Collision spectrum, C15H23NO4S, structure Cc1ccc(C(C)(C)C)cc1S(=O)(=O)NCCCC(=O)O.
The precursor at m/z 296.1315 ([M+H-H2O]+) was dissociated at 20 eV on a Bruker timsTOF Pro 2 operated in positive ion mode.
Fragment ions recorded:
{147.1174, 100.0} {211.0793, 12.7} {175.1233, 7.4} {296.1319, 4.7} {119.0861, 3.0} {105.0701, 2.2}
